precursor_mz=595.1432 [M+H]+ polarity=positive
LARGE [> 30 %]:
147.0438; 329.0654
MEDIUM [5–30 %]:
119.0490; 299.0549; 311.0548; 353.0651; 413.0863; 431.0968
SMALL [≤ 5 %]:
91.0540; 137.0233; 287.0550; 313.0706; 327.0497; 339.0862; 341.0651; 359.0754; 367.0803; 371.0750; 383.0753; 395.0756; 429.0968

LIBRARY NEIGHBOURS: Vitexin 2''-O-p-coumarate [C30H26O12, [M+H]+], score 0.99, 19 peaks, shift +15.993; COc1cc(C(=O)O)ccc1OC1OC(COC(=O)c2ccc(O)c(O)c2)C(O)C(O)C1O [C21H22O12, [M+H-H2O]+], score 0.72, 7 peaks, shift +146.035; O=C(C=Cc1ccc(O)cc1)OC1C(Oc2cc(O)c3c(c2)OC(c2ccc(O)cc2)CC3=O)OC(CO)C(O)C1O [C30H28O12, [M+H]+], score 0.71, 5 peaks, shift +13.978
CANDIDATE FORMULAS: C27H18N10O7 (-0.1 ppm), C14H28ClF5N10O4S2 (+2.4 ppm), C30H26O13 (-2.4 ppm), C24H23Cl2F3N10O (-4.4 ppm); 477 CHNOPSFCl formulas within 5 ppm
FORMULA: C30H26O13
FRAGMENTS: 413.0863 C21H17O9+, 329.0654 C17H13O7+, 299.0549 C16H11O6+, 147.0438 C9H7O2+, 119.0490 C8H7O+
DIAGNOSTIC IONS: 147.0438 = coumaroyl acylium; 91.0540 = benzyl/tropylium
RDBE: 18
CLASS: Phenylpropanoids and polyketides / Flavonoids
NP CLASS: Shikimates and Phenylpropanoids; Flavonoids; Flavones
GROUPS: ester; phenol; alcohol; benzene ring
NAME: Orientin-2''-O-p-trans-coumarate
SMILES: O=C(C=Cc1ccc(O)cc1)OC1C(c2c(O)cc(O)c3c(=O)cc(-c4ccc(O)c(O)c4)oc23)OC(CO)C(O)C1O
MAIN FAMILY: Fabaceae
INSTRUMENT: Orbitrap ID-X
COLLISION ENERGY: NCE 45%
